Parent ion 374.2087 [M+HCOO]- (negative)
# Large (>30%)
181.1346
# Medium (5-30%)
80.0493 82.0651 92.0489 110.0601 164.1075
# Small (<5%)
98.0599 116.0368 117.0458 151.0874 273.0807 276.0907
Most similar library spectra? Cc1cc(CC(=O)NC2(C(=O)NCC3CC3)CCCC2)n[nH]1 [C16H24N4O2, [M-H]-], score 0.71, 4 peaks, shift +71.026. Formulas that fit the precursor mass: C19H27N3O2 (+0.5 ppm), C14H28ClN7 (+3.1 ppm), C18H32ClNO2 (-5.0 ppm), C12H24FN9O (+5.2 ppm), C17H26F3N3 (+7.9 ppm); 19 CHNOPSFCl formulas within 10 ppm. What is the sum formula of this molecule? C19H27N3O2. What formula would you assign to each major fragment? 181.1346 C10H17N2O-, 164.1075 C10H14NO-, 110.0601 C6H8NO-, 92.0489 C6H6N-, 82.0651 C5H8N-. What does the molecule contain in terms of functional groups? amide, pyridine. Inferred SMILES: O=C(CCCc1ccccn1)NC1(C(=O)NCC2CC2)CCCC1. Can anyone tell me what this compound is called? N-(cyclopropylmethyl)-1-[4-(pyridin-2-yl)butanamido]cyclopentane-1-carboxamide. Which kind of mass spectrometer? Bruker timsTOF Pro 2. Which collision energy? 60 eV. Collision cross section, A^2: 191.0.
